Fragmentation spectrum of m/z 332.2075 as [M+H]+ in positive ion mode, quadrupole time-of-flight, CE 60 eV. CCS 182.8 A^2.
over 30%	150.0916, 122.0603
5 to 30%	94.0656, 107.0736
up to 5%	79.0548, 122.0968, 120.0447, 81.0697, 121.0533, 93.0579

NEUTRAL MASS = 331.2008
PRECURSOR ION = C17H26N5O2+
FRAGMENTS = 150.0916 C9H12NO+; 122.0603 C7H8NO+; 94.0656 C6H8N+
FORMULA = C17H25N5O2
RDBE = 8
GROUPS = amide
SMILES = [nH]1ncnc1C1CCOC1CN(C)C(=O)c1cc(C)n(CC)c1C
